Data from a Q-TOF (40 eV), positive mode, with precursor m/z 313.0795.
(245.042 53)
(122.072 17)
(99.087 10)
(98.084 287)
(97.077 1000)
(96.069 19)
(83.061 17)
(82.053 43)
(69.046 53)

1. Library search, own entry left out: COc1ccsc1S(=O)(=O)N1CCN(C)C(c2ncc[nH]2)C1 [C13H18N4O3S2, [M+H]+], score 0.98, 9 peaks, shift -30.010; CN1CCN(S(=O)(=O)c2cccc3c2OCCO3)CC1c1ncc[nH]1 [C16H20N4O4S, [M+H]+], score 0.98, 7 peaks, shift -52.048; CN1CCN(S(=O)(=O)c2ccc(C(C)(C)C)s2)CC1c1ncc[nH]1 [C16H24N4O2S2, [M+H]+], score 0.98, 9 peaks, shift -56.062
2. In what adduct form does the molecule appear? [M+H]+
3. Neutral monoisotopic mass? 312.0715
4. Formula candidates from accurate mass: C9H17N2O8P (-0.1 ppm), C12H16N4O2S2 (+2.4 ppm), C12H8F4N6 (-7.8 ppm); 73 CHNOPSFCl formulas within 10 ppm
5. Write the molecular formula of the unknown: C12H16N4O2S2
6. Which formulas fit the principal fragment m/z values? 245.042 C9H13N2O2S2+, 97.077 C5H9N2+, 82.053 C4H6N2+, 69.046 C3H5N2+
7. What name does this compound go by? 2-(1H-imidazol-2-yl)-1-methyl-4-(thiophene-2-sulfonyl)piperazine
8. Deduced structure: CN1CCN(S(=O)(=O)c2cccs2)CC1c1ncc[nH]1
